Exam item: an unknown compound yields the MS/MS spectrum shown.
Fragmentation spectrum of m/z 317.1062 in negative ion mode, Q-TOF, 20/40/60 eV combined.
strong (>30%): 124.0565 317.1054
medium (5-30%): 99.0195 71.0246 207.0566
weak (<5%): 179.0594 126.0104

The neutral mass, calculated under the [M-H]- assumption, is 317.1062 + 1.0073 = 318.1135 Da.
60 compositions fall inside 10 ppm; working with C15H15FN4O3 (+2.1 ppm; RDBE 10).
Can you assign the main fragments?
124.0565 C7H7FN-, loss of C8H7N3O3
99.0195 C3H3N2O2-, loss of C12H11FN2O
71.0246 C2H3N2O-, loss of C13H11FN2O2
Pretty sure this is N-[(3-cyclopropyl-1,2,4-oxadiazol-5-yl)methyl]-N'-(4-fluoro-2-methylphenyl)ethanediamide, C15H15FN4O3, SMILES c1(C)cc(F)ccc1NC(=O)C(=O)NCc1nc(C2CC2)no1.
